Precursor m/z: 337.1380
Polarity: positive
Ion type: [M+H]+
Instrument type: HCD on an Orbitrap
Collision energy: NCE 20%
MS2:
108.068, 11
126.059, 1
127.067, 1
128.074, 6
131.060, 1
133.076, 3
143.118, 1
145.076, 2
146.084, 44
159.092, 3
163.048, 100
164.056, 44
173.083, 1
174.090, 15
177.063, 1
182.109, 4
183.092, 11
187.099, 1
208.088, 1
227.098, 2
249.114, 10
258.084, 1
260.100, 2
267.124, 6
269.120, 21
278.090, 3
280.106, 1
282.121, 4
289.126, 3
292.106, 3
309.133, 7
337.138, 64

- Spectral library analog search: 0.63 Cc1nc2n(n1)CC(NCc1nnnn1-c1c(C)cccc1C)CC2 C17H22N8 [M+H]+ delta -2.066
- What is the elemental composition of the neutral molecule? C15H15F3N6
- Fragmentation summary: 174.090 C9H10N4+, 164.056 C6H7F3N2+, 163.048 C6H6F3N2+
- Identify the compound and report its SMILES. CNc1cccc(-c2cn(Cc3cc(C(F)(F)F)nn3C)nn2)c1
